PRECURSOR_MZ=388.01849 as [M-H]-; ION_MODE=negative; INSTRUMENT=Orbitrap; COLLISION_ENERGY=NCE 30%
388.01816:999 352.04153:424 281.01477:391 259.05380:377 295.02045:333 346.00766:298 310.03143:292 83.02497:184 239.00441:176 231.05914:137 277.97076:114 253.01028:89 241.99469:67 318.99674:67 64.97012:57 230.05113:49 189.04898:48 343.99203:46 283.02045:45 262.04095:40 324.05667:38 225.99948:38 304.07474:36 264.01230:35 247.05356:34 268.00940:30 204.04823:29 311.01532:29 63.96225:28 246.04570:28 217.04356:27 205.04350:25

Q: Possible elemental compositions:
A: C14H9FN7O2PS (-0.6 ppm), C13H10F6NO4P (+1.5 ppm), C17H12ClF4NOS (-1.7 ppm), C14H16ClN3O4S2 (-3.4 ppm), C13H8N7O6P (-4.1 ppm); 99 CHNOPSFCl formulas within 5 ppm
Q: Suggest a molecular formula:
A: C14H16ClN3O4S2
Q: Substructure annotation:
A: amide; alcohol; sulfonamide; benzene ring; thiazole; aryl chloride
Q: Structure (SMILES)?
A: CC(=O)Nc1nc(C)c(-c2ccc(Cl)c(S(=O)(=O)NCCO)c2)s1
Q: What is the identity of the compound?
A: PIK-93
